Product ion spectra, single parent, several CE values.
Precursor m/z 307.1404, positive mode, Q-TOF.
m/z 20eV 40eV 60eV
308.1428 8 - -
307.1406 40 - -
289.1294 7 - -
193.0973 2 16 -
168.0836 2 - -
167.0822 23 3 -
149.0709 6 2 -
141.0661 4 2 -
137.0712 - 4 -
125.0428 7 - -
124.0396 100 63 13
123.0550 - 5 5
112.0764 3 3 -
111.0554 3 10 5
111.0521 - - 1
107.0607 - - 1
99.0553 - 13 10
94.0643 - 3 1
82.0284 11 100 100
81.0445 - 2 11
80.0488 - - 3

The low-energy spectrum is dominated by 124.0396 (C6H6NO2+), the high-energy spectrum by 82.0284 (C4H4NO+).
1. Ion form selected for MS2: [M+H]+
2. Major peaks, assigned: 193.0973 C10H13N2O2+; 167.0822 C8H11N2O2+; 124.0396 C6H6NO2+; 99.0553 C4H7N2O+; 82.0284 C4H4NO+; 81.0445 C4H5N2+
3. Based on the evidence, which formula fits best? C14H18N4O4
4. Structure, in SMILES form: Cc1noc(C)c1C(=O)NC1COCC1Oc1cnn(C)c1
